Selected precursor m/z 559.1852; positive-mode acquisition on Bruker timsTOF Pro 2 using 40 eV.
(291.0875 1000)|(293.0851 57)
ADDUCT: [2M+Na]+
FORMULA: C13H17ClN2O2
